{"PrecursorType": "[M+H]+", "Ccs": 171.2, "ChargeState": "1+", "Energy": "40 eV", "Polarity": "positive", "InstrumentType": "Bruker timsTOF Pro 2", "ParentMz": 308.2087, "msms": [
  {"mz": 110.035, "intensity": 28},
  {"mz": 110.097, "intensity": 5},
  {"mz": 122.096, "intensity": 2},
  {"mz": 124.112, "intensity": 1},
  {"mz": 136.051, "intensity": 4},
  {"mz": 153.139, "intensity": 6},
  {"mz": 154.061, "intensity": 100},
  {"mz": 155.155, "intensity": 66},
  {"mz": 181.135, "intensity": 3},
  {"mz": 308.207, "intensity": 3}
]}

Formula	C15H25N5O2
Smiles	CN1CC2(C)CN(C(=O)c3cnn(CCO)c3N)CC2(C)C1
